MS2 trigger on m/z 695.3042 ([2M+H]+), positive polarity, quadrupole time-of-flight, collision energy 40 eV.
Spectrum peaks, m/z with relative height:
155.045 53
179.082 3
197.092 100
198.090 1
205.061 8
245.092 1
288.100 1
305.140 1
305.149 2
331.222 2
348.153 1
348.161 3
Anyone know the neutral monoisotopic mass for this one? 347.1481. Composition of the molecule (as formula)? C17H21N3O5. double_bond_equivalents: 9. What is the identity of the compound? propan-2-yl 4-[4-(carbamoylmethoxy)phenyl]-6-methyl-2-oxo-1,2,3,4-tetrahydropyrimidine-5-carboxylate. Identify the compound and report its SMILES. CC1=C(C(=O)OC(C)C)C(c2ccc(OCC(N)=O)cc2)NC(=O)N1.
